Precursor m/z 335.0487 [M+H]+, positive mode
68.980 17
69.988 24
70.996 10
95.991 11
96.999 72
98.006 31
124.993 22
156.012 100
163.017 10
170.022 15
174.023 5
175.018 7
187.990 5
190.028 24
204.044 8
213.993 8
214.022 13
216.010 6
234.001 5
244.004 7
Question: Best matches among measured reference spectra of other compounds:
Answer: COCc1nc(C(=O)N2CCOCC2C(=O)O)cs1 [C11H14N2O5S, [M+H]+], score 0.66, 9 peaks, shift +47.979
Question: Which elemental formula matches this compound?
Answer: C13H10F4N2O2S
Question: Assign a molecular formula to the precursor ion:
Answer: C13H11F4N2O2S+
Question: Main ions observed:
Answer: 190.028 C8H4F4N+; 170.022 C8H3F3N+; 156.012 C6H6NO2S+; 124.993 C5H3NOS+; 98.006 C4H4NS+
Question: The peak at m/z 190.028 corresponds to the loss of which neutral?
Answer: C5H7NO2S
Question: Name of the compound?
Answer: N-[2-fluoro-5-(trifluoromethyl)phenyl]-2-(methoxymethyl)-1,3-thiazole-4-carboxamide
Question: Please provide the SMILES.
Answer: COCc1nc(C(=O)Nc2cc(C(F)(F)F)ccc2F)cs1
Question: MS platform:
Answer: Bruker timsTOF Pro 2
Question: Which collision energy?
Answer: 60 eV
